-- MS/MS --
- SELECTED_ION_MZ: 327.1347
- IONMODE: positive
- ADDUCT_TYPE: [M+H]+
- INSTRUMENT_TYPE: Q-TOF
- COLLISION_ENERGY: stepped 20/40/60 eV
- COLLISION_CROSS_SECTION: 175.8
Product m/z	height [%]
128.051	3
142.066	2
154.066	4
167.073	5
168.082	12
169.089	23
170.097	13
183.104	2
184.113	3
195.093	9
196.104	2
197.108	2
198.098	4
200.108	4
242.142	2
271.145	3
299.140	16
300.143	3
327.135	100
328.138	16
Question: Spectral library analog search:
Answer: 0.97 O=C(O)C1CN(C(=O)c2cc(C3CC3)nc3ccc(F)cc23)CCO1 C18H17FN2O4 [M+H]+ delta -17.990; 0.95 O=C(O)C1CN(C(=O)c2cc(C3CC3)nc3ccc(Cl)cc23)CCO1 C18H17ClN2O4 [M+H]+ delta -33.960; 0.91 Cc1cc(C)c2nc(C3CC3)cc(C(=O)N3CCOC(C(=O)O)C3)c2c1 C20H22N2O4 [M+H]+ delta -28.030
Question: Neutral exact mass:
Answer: 326.1267
Question: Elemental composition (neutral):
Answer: C18H18N2O4
Question: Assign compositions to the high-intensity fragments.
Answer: 299.140 C17H19N2O3+, 195.093 C13H11N2+, 170.097 C12H12N+, 169.089 C12H11N+, 168.082 C12H10N+
Question: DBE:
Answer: 11
Question: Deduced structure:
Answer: O=C(O)C1CN(C(=O)c2cc(C3CC3)nc3ccccc23)CCO1
Question: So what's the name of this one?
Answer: 4-(2-cyclopropylquinoline-4-carbonyl)morpholine-2-carboxylic acid
